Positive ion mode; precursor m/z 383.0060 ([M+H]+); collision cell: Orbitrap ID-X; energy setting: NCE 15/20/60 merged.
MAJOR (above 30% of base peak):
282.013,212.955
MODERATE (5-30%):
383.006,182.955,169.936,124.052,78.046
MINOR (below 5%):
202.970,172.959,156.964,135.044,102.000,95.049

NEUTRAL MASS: 381.9987
PRECURSOR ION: C15H16BrN2O3S+
FRAGMENTS: 282.013 C12H13BrNO2+; 212.955 C8H6BrO2+; 78.046 C6H6+
DIAGNOSTIC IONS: 135.044 = methylenedioxybenzyl or methoxybenzoyl
FORMULA: C15H15BrN2O3S
RDBE: 9
GROUPS: amide; methoxy; benzene ring; pyrrolidine; thiazole; aryl bromide
SMILES: COc1ccc(Br)c(C(=O)N2CCC(Oc3nccs3)C2)c1
